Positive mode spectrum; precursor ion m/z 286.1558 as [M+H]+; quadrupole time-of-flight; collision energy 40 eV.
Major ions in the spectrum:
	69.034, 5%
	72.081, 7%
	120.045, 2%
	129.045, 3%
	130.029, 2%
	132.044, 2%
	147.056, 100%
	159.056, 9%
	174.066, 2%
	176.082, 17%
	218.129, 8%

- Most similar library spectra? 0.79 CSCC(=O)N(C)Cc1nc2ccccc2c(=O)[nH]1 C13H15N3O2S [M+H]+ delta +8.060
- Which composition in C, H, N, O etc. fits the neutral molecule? C16H19N3O2
- Any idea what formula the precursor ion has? C16H20N3O2+
- What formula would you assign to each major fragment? 176.082 C9H10N3O+; 159.056 C9H7N2O+; 147.056 C8H7N2O+
- Molecular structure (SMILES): CC(C)N(Cc1nc2ccccc2c(=O)[nH]1)C(=O)C1CC1
- What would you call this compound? N-[(4-oxo-3,4-dihydroquinazolin-2-yl)methyl]-N-(propan-2-yl)cyclopropanecarboxamide
